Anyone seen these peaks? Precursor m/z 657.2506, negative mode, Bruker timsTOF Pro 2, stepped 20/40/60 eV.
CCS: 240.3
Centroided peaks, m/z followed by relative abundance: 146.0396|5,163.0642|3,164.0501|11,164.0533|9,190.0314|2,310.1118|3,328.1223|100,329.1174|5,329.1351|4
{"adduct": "[2M-H]-", "formula": "C16H16FN5O2", "name": "7-fluoro-2-oxo-N-{2-[(pyrimidin-2-yl)amino]ethyl}-1,2,3,4-tetrahydroquinoline-4-carboxamide", "smiles": "O=C1CC(C(=O)NCCNc2ncccn2)c2ccc(F)cc2N1"}
